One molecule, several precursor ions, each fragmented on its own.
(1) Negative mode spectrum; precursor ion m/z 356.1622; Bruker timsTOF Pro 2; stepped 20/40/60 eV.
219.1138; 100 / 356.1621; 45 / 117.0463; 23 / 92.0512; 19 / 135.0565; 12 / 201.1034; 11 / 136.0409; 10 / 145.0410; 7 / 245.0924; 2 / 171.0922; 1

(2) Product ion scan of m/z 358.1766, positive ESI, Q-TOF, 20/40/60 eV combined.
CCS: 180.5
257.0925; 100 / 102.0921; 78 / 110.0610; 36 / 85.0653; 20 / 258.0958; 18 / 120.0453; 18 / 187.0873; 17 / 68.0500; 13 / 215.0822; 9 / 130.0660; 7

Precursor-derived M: 357.1695 from 356.1622 as [M-H]-; 357.1693 from 358.1766 as [M+H]+.
Q: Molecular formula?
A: C19H23N3O4
Q: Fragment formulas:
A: from the [M-H]- precursor, 219.1138 C12H15N2O2-, 201.1034 C12H13N2O-, 135.0565 C7H7N2O-, 117.0463 C7H5N2-, 92.0512 C6H6N-
Q: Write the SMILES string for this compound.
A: Cc1noc(C)c1CC(=O)Nc1ccccc1C(=O)NCC1CCCO1
Q: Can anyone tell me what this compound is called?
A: 2-[2-(3,5-dimethyl-1,2-oxazol-4-yl)acetamido]-N-[(oxolan-2-yl)methyl]benzamide
